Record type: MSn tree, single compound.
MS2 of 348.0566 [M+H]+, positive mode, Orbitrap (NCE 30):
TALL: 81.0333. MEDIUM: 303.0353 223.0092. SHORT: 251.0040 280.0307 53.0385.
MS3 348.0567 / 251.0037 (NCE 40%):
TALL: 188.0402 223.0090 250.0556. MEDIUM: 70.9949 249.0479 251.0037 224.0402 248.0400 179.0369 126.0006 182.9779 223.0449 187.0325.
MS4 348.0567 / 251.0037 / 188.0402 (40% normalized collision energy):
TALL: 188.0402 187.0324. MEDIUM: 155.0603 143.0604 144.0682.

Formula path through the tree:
C16H15ClN3O2S+, minus C5H7NO gives C11H8ClN2OS+, minus CClO gives C10H8N2S+
Formula: C16H14ClN3O2S
Smiles: O=C(Cc1csc(Nc2cccc(Cl)c2)n1)NCc1ccco1
